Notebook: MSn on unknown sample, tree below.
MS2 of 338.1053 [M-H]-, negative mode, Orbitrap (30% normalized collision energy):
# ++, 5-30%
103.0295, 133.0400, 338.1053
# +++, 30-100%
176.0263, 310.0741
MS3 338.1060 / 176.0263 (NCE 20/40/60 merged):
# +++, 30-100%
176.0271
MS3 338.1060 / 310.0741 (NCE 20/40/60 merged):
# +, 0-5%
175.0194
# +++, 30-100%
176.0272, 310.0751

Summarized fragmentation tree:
C19H17ClN3O-, minus C2H4 gives C17H13ClN3O-
1. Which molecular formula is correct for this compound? C19H18ClN3O
2. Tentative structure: CCn1cc(-c2ccc(Cl)cc2)cc1C(=O)NCc1cccnc1
3. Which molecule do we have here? 4-(4-CHLOROPHENYL)-1-ETHYL-N-[(PYRIDIN-3-YL)METHYL]-1H-PYRROLE-2-CARBOXAMIDE
